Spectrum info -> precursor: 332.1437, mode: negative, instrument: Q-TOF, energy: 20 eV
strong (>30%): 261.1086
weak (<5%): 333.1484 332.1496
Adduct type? [M-H]-. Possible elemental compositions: C17H23N3O2S (-0.4 ppm), C19H24ClNO2 (+4.3 ppm), C10H20FN9OS (+4.3 ppm), C15H28NO3PS (-5.3 ppm), C13H19N9S (+7.7 ppm); 46 CHNOPSFCl formulas within 10 ppm. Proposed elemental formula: C17H23N3O2S. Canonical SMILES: C(CNC(=O)C(C)(C)NC(=O)NCC)c1csc2ccccc12.
